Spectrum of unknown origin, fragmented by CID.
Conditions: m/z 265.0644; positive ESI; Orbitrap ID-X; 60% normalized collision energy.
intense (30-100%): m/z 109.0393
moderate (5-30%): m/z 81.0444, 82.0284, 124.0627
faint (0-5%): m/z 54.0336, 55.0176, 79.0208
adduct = [M+H]+
neutral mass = 264.0569
precursor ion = C12H13N2O3S+
fragments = 124.0627 C6H8N2O+; 109.0393 C5H5N2O+; 81.0444 C4H5N2+
formula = C12H12N2O3S
rdbe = 8
groups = methoxy, aniline nitrogen, sulfonamide, benzene ring, pyridine
smiles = COc1ccc(NS(=O)(=O)c2ccccc2)cn1
